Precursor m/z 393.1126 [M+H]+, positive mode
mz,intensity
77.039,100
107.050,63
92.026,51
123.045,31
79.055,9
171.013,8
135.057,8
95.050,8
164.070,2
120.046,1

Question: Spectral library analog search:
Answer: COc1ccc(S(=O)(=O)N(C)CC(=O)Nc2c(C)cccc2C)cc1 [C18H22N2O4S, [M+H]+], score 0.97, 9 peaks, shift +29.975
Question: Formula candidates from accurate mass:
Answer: C18H18ClFN4O3 (+0.5 ppm), C11H18ClFN10OS (-1.3 ppm), C18H20N2O6S (+2.8 ppm), C11H14F6N6O3 (+5.5 ppm), C10H18F6N2O7 (+8.9 ppm); 177 CHNOPSFCl formulas within 10 ppm
Question: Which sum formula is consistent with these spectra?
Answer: C18H20N2O6S
Question: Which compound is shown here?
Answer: methyl 4-[2-(N-methyl-4-methoxybenzenesulfonamido)acetamido]benzoate
Question: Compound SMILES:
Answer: COC(=O)c1ccc(NC(=O)CN(C)S(=O)(=O)c2ccc(OC)cc2)cc1
Question: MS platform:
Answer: Bruker timsTOF Pro 2
Question: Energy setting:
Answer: 60 eV
Question: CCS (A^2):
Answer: 195.9
